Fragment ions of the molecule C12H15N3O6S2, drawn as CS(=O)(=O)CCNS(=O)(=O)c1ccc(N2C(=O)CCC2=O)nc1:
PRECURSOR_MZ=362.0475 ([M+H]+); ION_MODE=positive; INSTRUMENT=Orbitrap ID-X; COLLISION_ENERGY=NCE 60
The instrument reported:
mz_values = np.array([55.0176,67.0176,82.0284,92.0492,119.0601,120.0441,147.0550,157.0064,162.0786,163.0738,175.0501,185.9888])
intensity_values = np.array([34,24,23,19,15,35,100,25,15,12,60,13])
